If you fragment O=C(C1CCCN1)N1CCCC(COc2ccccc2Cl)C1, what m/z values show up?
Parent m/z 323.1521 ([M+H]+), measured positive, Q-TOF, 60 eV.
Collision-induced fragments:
strong (>30%): 70.0660 [C4H8N+]
medium (5-30%): 84.0816 [C5H10N+] 98.0970 [C6H12N+]
weak (<5%): 68.0498 [C4H6N+] 79.0547 [C6H7+] 81.0701 [C6H9+] 82.0658 [C5H8N+] 83.0736 [C5H9N+] 141.0109 [C7H6ClO+] 226.0991 [C12H17ClNO+]
